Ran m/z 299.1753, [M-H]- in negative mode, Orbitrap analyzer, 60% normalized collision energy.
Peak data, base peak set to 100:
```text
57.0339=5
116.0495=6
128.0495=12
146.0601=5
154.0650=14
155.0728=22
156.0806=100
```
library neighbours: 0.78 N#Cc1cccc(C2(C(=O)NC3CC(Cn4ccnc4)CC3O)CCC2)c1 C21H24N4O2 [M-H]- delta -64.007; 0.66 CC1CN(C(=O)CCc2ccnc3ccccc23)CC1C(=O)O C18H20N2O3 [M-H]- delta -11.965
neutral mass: 300.1838
formula: C18H24N2O2
fragments: 156.0806 C11H10N-, 155.0728 C11H9N-, 154.0650 C11H8N-
smiles: CC(C)OCCCN1C(=O)CCC1c1c[nH]c2ccccc12
